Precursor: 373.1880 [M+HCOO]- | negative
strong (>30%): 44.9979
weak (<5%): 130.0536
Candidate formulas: C18H24N4O2 (-0.4 ppm), C10H28N6O4S (+1.6 ppm), C13H27F3N4S (-3.2 ppm); 16 CHNOPSFCl formulas within 5 ppm
What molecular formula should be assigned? C18H24N4O2
Propose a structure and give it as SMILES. CCn1cc(NC(=O)NCCCN2CCCC2=O)c2ccccc21
MS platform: Orbitrap ID-X
Which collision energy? 60% (normalized)
